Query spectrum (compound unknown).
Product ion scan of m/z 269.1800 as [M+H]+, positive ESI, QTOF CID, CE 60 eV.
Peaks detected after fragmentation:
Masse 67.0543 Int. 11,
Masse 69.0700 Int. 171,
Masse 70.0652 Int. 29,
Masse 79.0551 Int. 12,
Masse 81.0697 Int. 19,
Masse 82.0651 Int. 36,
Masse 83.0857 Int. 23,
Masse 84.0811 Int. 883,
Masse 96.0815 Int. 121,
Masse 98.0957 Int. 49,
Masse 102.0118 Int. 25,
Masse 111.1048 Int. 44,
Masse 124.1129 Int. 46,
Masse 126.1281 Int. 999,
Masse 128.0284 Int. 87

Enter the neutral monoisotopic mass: 268.1722. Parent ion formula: C13H25N4S+. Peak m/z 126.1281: C8H16N+. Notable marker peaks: 84.0811 = tetrahydropyridinium (piperidine type). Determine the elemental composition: C13H24N4S. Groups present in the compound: tertiary amine; thioether; piperidine. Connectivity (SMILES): CC1CCN(CCSc2nncn2C(C)C)CC1.
